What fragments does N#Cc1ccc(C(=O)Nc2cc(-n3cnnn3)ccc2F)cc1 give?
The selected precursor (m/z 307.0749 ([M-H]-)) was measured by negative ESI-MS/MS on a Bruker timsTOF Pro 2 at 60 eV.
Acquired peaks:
176.0269 100
102.0350 96 C7H4N-
133.0208 89
122.0291 47
113.0153 46
128.0258 37 C7H2N3-
101.0142 26
149.0397 14
